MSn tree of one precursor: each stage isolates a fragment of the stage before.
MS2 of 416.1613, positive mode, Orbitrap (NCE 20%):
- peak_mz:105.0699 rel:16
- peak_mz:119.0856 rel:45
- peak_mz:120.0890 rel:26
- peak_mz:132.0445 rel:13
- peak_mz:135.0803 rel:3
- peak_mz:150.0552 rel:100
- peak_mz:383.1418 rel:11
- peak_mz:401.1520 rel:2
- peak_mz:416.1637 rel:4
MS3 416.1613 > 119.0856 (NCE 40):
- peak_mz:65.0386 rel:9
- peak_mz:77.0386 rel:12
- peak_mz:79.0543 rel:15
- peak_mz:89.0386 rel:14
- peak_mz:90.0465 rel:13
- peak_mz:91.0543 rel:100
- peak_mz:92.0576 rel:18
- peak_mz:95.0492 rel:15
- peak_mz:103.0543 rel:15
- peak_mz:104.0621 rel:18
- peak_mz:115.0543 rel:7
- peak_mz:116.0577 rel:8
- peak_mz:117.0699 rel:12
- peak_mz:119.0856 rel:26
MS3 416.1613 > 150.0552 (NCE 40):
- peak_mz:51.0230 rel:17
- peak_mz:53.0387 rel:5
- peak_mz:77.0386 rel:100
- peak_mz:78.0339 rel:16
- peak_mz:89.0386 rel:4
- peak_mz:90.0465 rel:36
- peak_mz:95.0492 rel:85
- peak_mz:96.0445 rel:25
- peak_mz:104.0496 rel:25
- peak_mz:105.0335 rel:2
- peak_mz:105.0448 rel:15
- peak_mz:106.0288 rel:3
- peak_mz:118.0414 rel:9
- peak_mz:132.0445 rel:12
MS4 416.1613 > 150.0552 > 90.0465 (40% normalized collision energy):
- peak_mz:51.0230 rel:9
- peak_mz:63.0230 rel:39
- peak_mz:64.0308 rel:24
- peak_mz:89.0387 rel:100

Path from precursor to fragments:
C24H22N3O4+ -(C16H14N2O2)-> C8H8NO2+ -(CH2NO2)-> C7H6+
1. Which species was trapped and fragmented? [M+H]+
2. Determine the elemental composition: C24H21N3O4
3. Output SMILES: n1(Cc2ccc(C(=O)NO)cc2)c(=O)n(CCc2ccccc2)c(=O)c2ccccc21
